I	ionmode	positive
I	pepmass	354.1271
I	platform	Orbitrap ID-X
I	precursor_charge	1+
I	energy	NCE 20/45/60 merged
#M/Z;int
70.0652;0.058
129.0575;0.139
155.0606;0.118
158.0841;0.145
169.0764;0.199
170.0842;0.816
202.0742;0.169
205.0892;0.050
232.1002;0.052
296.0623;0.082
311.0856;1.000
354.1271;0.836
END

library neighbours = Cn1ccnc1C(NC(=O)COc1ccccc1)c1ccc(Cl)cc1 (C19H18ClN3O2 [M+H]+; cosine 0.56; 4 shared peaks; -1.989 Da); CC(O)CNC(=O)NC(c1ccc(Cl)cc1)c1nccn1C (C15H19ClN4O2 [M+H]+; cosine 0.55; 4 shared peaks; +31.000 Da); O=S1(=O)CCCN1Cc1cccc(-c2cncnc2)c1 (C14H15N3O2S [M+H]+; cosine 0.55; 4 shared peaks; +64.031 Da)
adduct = [M+H]+
candidate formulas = C19H19N3O2S (+0.1 ppm), C10H21FN7O2PS (-0.2 ppm), C11H20F5N3O2S (+0.5 ppm), C19H16F5N (-1.3 ppm), C21H20ClNO2 (+4.4 ppm); 42 CHNOPSFCl formulas within 5 ppm
formula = C19H19N3O2S
name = Intepirdine
smiles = O=S(=O)(c1ccccc1)c1cnc2c(N3CCNCC3)cccc2c1
